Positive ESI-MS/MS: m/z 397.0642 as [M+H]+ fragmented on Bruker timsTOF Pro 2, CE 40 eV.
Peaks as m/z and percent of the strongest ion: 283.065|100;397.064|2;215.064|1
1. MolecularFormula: C18H13ClN6OS
2. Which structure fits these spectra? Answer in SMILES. Cn1ccnc1-c1sc(NC(=O)c2ncncc2Cl)nc1-c1ccccc1
